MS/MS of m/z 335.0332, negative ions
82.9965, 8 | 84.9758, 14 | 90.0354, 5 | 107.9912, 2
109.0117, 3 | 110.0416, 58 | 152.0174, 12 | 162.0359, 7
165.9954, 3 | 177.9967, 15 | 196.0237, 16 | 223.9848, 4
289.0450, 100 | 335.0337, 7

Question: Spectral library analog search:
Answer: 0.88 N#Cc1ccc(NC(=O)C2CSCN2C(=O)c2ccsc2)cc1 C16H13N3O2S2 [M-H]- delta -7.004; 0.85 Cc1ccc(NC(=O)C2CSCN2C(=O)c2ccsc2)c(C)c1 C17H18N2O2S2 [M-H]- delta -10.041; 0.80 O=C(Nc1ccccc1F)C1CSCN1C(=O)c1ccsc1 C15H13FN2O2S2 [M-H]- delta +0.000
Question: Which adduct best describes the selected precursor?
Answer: [M-H]-
Question: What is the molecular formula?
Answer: C15H13FN2O2S2
Question: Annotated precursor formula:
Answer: C15H12FN2O2S2-
Question: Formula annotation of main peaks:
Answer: 289.0450 C14H10FN2O2S-, 196.0237 C9H7FNOS-, 177.9967 C8H4NO2S-, 162.0359 C9H5FNO-, 152.0174 C7H6NOS-, 110.0416 C6H5FN-, 84.9758 C3HOS-, 82.9965 C4H3S-
Question: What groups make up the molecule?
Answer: amide; thioether; benzene ring; thiophene; aryl fluoride
Question: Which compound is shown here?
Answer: N-(3-fluorophenyl)-3-(thiophene-3-carbonyl)-1,3-thiazolidine-4-carboxamide
Question: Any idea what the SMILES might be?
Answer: O=C(Nc1cccc(F)c1)C1CSCN1C(=O)c1ccsc1
Question: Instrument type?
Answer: Bruker timsTOF Pro 2
Question: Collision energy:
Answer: stepped 20/40/60 eV
Question: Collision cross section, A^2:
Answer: 174.8
